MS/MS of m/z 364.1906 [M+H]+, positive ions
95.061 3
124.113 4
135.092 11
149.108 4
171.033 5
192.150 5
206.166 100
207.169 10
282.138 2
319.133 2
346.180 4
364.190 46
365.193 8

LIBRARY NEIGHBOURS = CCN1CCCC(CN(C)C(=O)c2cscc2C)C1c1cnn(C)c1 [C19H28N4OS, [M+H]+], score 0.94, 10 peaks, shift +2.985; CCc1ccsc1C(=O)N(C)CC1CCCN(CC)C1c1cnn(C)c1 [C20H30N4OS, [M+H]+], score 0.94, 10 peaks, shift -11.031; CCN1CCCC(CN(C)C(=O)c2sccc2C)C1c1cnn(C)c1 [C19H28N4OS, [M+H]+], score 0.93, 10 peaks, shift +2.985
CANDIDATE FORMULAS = C18H26ClN5O (+2.0 ppm), C13H23F6N5 (-6.7 ppm), C10H27ClFN7O4 (+10.0 ppm); 51 CHNOPSFCl formulas within 10 ppm
FORMULA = C18H26ClN5O
PRECURSOR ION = C18H27ClN5O+
FRAGMENTS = 346.180 C18H25ClN5+, 206.166 C12H20N3+, 192.150 C11H18N3+, 171.033 C7H8ClN2O+, 149.108 C9H13N2+, 135.092 C8H11N2+, 124.113 C8H14N+, 95.061 C5H7N2+
NEUTRAL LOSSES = H2O (water) to 346.180
SMILES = CCN1CCCC(CN(C)C(=O)c2cc(Cl)c[nH]2)C1c1cnn(C)c1
INSTRUMENT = Bruker timsTOF Pro 2
COLLISION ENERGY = 20 eV
CCS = 188.0
